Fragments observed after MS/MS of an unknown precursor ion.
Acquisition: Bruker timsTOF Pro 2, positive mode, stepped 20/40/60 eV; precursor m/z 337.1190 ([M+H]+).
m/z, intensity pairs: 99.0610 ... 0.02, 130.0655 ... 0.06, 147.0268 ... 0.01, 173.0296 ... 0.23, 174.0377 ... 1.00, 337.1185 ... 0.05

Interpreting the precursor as [M+H]+ gives M = 337.1190 - 1.0073, i.e. 336.1117 Da.
Of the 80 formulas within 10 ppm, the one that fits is C17H18F2N2OS (+2.8 ppm, RDBE 9).
Peak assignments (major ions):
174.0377 C10H8NS+, loss of C7H11F2NO
173.0296 C10H7NS+, loss of C7H12F2NO
130.0655 C9H8N+, loss of C8H11F2NOS
The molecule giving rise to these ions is O=C(NC(c1ccccc1)c1nccs1)C1CCC(F)(F)CC1 (C17H18F2N2OS).
